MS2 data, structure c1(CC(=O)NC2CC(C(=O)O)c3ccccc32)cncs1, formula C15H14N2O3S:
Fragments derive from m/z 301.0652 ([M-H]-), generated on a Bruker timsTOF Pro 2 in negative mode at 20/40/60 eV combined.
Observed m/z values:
**strong** 257.075 98.006
**medium** 301.064 141.013 115.055 70.995
**weak** 223.086 196.077
CCS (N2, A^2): 181.4
